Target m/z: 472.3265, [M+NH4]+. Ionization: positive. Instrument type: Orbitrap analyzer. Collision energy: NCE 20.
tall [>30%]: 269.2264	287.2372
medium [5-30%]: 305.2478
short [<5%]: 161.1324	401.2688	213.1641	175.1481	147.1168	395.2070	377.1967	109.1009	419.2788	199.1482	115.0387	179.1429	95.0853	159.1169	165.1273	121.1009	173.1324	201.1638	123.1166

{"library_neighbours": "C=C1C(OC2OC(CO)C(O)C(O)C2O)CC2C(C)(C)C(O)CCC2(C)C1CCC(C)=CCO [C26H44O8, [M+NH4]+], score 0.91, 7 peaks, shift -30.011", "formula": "C25H42O7", "fragments": "401.2688 C25H37O4+, 305.2478 C20H33O2+, 287.2372 C20H31O+, 269.2264 C20H29+, 161.1324 C12H17+", "groups": "alcohol; glycoside", "smiles": "C=C1C(OC2OCC(O)C(O)C2O)CC2C(C)(C)C(O)CCC2(C)C1CCC(C)=CCO"}
